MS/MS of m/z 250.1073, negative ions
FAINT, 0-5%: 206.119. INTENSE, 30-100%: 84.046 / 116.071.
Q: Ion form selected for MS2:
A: [M-H]-
Q: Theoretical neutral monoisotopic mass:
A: 251.1158
Q: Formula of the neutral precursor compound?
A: C13H17NO4
Q: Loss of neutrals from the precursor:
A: CO2 (carbon dioxide) to 206.119
Q: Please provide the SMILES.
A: c1cc(CNC(=O)C(C)(C)OC)ccc1C(=O)O
Q: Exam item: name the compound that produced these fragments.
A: 4-[(2-methoxy-2-methylpropanamido)methyl]benzoic acid
Q: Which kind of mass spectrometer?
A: Bruker timsTOF Pro 2
Q: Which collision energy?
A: 40 eV
Q: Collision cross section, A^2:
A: 171.4
